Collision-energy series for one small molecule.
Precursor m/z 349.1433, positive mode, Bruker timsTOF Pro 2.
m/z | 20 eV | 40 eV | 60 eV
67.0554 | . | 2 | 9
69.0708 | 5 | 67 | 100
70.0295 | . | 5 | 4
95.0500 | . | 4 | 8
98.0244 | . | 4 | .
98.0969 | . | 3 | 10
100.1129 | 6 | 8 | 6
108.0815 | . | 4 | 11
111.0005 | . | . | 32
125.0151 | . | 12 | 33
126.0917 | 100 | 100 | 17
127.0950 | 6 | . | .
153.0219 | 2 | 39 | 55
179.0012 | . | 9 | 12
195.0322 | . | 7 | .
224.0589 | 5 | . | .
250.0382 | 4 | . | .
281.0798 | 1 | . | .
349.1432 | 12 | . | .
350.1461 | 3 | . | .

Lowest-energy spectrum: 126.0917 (C7H12NO+) on top. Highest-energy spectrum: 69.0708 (C5H9+) on top.
Adduct: [M+H]+
Fragments: 179.0012 C8H4ClN2O+, 153.0219 C7H6ClN2+, 126.0917 C7H12NO+, 125.0151 C7H6Cl+, 111.0005 C6H4Cl+, 108.0815 C7H10N+, 69.0708 C5H9+
Formula: C17H21ClN4O2
Smiles: CN(C(=O)NCCc1nc(-c2cccc(Cl)c2)no1)C1CCCC1
